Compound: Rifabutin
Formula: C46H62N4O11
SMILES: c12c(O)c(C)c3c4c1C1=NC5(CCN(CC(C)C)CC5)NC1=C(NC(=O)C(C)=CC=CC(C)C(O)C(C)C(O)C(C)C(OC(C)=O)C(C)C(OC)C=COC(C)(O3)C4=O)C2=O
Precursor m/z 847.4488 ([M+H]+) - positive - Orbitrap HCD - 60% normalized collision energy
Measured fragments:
67.0537	46	C5H7+
79.0540	21	C6H7+
91.0538	51
93.0693	22	C7H9+
95.0486	32
95.0850	100	C7H11+
105.0693	30
107.0851	43	C8H11+
109.0641	43
112.1116	46	C7H14N+
119.0850	23	C9H11+
123.0800	45
